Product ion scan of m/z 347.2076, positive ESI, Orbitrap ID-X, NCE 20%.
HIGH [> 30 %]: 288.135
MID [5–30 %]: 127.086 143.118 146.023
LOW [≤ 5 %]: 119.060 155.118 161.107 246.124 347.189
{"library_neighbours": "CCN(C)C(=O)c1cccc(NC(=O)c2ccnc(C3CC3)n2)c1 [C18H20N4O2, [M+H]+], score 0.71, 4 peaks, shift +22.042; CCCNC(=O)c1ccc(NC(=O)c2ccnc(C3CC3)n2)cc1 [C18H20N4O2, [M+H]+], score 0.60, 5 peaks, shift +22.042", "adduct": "[M+H]+", "candidate_formulas": "C18H26N4O3 (-0.5 ppm), C18H34O2S2 (+0.9 ppm), C14H30F3N2O2P (+1.8 ppm); 16 CHNOPSFCl formulas within 5 ppm", "formula": "C18H26N4O3", "groups": "amide; urea; benzene ring", "smiles": "CC(=O)N1CCCN(C(=O)Nc2ccc(C(=O)NC(C)C)cc2)CC1"}
